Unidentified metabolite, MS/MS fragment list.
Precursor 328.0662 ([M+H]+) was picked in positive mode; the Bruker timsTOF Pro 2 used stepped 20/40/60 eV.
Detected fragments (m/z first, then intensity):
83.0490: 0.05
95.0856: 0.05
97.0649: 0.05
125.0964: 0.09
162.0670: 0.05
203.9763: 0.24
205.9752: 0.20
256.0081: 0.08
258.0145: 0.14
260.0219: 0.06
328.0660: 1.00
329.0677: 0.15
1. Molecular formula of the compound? C13H18BrN3O2
2. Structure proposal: Cn1ncc(NC2C3CCOC3C2(C)C)c(Br)c1=O
3. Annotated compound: 4-bromo-5-({7,7-dimethyl-2-oxabicyclo[3.2.0]heptan-6-yl}amino)-2-methyl-2,3-dihydropyridazin-3-one
